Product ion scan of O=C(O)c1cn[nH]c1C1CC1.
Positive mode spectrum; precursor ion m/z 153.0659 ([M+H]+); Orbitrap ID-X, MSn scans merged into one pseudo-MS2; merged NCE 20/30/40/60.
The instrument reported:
# Big peaks
153.0658 / 135.0551 / 107.0603 / 80.0493
# Mid-size peaks
125.0344 / 108.0442 / 81.0445 / 69.0445 / 68.0128 / 67.0415 / 53.0385 / 42.0337
